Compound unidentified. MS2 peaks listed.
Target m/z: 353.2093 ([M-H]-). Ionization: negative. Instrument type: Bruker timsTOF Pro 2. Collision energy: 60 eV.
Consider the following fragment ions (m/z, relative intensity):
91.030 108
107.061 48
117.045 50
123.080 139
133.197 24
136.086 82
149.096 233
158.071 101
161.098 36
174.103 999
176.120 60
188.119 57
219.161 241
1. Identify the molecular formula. C19H26N6O
2. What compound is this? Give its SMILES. n1cc(C(=O)N2CC(c3nc(C(C)C)n[nH]3)C(C3CC3)C2)c(C)nc1C
